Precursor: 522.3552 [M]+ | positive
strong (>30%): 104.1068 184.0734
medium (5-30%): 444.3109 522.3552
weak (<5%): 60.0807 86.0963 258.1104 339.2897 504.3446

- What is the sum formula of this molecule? C26H53NO7P+
- Which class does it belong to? Lipids and lipid-like molecules / Glycerophospholipids
- Proposed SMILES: [N+](C)(C)(C)CCOP(=O)(O)OCC(O)COC(=O)CCCCCCCC=CCCCCCCCC
- Library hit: 1-Oleoylglycerophosphocholine
- Instrument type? Orbitrap ID-X
- Which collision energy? NCE 30%
